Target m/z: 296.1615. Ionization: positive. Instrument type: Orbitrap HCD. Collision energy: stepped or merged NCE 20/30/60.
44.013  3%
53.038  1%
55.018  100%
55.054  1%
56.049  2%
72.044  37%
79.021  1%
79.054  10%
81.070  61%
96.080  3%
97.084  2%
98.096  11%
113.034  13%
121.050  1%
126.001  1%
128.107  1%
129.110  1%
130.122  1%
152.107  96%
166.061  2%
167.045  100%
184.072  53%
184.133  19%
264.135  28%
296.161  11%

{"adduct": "[M+H]+", "candidate_formulas": "C14H27ClFNS (+1.9 ppm), C17H20F3N (-1.9 ppm), C14H21N3O4 (+3.4 ppm); 11 CHNOPSFCl formulas within 5 ppm", "formula": "C14H21N3O4", "smiles": "COC1CCCC(NC(=O)CCn2cc[nH]c(=O)c2=O)C1"}
